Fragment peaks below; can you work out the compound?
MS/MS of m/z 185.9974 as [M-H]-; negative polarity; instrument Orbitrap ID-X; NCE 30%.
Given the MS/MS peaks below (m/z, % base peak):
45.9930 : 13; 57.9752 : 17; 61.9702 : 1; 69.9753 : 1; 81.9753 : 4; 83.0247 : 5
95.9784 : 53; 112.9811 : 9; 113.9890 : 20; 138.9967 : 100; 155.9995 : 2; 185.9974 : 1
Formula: C5H5N3O3S
Smiles: CC(=O)Nc1ncc([N+](=O)[O-])s1
Name: Nithiamide
